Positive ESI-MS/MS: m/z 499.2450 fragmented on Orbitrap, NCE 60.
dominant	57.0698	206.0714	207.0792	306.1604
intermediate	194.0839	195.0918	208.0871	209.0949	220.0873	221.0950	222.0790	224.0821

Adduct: [M+H]+
Formula: C28H30N6O3
Smiles: CNc1cccc(NC(=O)NC2N=C(c3ccccn3)c3ccccc3N(CC(=O)C(C)(C)C)C2=O)c1
Name: Sograzepide
